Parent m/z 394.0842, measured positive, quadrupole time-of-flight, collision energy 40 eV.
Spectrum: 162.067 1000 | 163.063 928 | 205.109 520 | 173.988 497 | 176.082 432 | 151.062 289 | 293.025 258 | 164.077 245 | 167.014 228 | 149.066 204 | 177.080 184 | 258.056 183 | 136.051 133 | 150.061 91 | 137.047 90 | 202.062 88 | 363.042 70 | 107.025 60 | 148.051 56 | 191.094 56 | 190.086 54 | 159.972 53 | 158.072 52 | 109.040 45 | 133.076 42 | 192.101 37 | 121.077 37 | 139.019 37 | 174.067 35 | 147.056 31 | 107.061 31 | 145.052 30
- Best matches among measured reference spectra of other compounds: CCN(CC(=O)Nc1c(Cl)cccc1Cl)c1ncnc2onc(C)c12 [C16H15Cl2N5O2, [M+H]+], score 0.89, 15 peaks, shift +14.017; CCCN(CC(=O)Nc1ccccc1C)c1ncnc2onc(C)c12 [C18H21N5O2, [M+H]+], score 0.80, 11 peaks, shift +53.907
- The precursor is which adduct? [M+H]+
- MolecularFormula: C17H17Cl2N5O2
- Annotated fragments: 205.109 C10H13N4O+, 173.988 C7H6Cl2N+, 162.067 C8H8N3O+
- What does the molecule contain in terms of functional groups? amide, benzene ring, pyrimidine, aryl chloride
- Elucidated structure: CCCN(CC(=O)Nc1ccc(Cl)cc1Cl)c1ncnc2onc(C)c12
- Which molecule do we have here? N-(2,4-dichlorophenyl)-2-({3-methyl-[1,2]oxazolo[5,4-d]pyrimidin-4-yl}(propyl)amino)acetamide
